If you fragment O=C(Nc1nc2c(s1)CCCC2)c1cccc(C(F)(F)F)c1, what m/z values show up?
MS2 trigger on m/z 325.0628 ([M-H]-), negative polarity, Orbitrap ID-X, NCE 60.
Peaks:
strong (>30%): 213.0287 152.0414 [C7H8N2S-] 145.0271 [C7H4F3-]
medium (5-30%): 325.0641 [C15H12F3N2OS-] 298.0532 [C14H11F3NOS-] 297.0325 [C13H8F3N2OS-] 280.0422 270.0580 264.0648 201.9951 189.0169 170.0226 [C8H3F3N-] 150.9973 [C6H3N2OS-] 109.0117 [C6H5S-] 41.9982 [CNO-]
weak (<5%): 188.0337 [C8H5F3NO-] 151.0338 [C7H7N2S-]
